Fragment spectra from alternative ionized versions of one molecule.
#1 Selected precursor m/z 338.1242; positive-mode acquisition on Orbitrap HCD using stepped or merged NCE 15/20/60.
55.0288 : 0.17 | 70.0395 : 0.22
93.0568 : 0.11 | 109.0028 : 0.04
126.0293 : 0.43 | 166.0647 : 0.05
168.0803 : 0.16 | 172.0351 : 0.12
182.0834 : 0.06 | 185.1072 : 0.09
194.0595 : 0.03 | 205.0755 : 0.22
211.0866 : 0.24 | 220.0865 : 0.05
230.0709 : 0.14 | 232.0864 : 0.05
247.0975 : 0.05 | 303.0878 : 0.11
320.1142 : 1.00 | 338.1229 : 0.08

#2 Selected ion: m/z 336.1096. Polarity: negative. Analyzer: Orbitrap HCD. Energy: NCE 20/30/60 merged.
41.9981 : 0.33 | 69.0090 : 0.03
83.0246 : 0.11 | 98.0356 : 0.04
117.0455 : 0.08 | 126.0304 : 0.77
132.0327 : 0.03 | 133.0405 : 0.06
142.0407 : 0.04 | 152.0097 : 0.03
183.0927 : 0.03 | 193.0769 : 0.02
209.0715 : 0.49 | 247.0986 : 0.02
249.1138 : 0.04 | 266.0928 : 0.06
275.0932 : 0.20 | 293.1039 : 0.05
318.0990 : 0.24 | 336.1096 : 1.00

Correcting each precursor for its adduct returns 337.1169 from 338.1242 as [M+H]+; 337.1169 from 336.1096 as [M-H]-.
Molecular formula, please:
C17H15N5O3
Key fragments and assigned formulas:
from the [M+H]+ precursor, 320.1142 C17H14N5O2+, 303.0878 C17H11N4O2+, 211.0866 C13H11N2O+, 168.0803 C12H10N+, 126.0293 C4H4N3O2+
Deduced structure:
Nc1c(C(=O)Nc2ccccc2Nc2ccccc2)[nH]c(=O)[nH]c1=O
Annotated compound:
5-amino-2,6-dioxo-N-[2-(phenylamino)phenyl]-1,2,3,6-tetrahydropyrimidine-4-carboxamide
